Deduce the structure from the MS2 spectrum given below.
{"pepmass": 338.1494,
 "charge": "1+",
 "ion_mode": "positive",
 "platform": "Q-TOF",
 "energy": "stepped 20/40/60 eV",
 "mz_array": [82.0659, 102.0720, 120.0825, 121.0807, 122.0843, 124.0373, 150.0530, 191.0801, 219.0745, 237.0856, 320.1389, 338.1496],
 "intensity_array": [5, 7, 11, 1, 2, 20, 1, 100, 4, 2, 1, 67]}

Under [M+H]+, neutral M equals 338.1494 - 1.0073 = 337.1421 Da.
50 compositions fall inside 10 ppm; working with C14H19F4N3O2 (+2.3 ppm; RDBE 5).
Fragment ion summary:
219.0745 C9H10F3N2O+, loss of C5H10FNO
120.0825 C5H11FNO+, loss of C9H9F3N2O
102.0720 C5H9FN+, loss of C9H11F3N2O2
82.0659 C5H8N+, loss of C9H12F4N2O2
Observed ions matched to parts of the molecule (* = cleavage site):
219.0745 *C(=O)Cc1c(C)nn(CC(F)(F)F)c1C
120.0825 *N1CC(F)CC1CO
102.0720 *CC1CC(F)CN1*
The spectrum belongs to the C14H19F4N3O2 compound Cc1nn(CC(F)(F)F)c(C)c1CC(=O)N1CC(F)CC1CO.
